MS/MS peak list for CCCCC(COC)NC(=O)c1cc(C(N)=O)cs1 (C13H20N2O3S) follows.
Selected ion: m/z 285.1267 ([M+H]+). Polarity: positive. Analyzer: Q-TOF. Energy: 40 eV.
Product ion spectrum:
major: 153.9962. moderate: 110.9898, 135.9856, 155.9926. minor: 120.0076, 126.0009, 95.0124.
CCS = 169.4
